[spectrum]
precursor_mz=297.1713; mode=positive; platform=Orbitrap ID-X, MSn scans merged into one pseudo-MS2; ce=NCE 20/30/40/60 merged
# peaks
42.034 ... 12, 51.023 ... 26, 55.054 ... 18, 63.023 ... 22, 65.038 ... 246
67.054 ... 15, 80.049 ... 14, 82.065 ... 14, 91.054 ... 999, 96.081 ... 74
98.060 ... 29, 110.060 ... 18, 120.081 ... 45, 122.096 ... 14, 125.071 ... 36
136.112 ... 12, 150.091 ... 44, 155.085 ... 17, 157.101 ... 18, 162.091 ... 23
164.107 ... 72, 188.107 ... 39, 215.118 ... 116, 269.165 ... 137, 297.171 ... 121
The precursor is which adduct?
[M+H-H2O]+
Formula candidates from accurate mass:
C9H24ClFN8O (+0.1 ppm), C17H22N4O2 (+1.0 ppm), C10H22N10S (-1.2 ppm), C14H26ClF3N2 (+3.0 ppm), C9H26N6O4S (+3.1 ppm); 14 CHNOPSFCl formulas within 5 ppm
Molecular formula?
C17H22N4O2
How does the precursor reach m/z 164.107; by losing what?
C7H7N3
What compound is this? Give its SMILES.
n1nn(CC2CC(=O)N(Cc3ccccc3)C2)cc1C(C)(C)O
